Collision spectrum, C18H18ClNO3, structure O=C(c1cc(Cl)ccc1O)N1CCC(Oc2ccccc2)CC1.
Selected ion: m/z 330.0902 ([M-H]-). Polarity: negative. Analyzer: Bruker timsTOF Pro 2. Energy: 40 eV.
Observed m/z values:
93.0348	100
236.0487	18
126.9956	10
125.9881	3
Collision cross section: 182.4
